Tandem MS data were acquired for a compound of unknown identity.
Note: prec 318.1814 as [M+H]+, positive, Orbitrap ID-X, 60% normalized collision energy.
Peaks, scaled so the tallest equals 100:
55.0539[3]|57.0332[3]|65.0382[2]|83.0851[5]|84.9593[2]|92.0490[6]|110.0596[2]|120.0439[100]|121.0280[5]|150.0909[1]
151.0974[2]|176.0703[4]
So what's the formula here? C17H23N3O3
Which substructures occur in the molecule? amide, benzene ring
Structure, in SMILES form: CCC(=O)Nc1ccc(C(=O)NNC(=O)C2CCCCC2)cc1
